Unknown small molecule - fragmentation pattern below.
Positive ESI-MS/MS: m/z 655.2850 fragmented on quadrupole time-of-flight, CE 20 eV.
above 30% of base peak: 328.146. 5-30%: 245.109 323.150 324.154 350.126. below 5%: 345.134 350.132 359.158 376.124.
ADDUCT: [2M+H]+
FORMULA: C18H18FN3O2
SMILES: O=C(NCc1cccc(NC(=O)c2cccc(F)c2)c1)NC1CC1
